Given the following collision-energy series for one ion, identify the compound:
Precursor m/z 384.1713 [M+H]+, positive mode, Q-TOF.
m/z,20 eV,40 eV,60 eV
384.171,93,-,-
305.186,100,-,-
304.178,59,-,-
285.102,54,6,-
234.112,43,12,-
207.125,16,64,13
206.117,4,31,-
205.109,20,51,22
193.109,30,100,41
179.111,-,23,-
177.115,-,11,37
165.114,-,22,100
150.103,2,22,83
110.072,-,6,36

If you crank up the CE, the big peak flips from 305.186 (C15H23N5O2+) to 165.114 (C8H13N4+).
{"formula": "C16H25N5O4S", "name": "N-(cyclopropylmethyl)-2-{N-[1-(1-methyl-1H-pyrazol-5-yl)-2-oxopiperidin-3-yl]methanesulfonamido}acetamide", "smiles": "O=C(CN(C1CCCN(c2ccnn2C)C1=O)S(C)(=O)=O)NCC1CC1"}
